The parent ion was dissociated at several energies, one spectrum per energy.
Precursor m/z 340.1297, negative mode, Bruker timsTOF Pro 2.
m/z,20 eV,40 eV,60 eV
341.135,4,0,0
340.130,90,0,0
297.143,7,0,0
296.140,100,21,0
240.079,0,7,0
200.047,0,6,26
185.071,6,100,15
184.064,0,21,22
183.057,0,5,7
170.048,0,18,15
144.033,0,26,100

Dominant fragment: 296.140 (C17H18N3O2-) at low energy, 144.033 (C8H4N2O-) at high energy.
Precursor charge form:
[M-H]-
Which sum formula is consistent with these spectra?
C18H19N3O4
Structure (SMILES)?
O=C(O)C1CCCN(C(=O)c2ccc(-c3nc(C4CC4)no3)cc2)C1
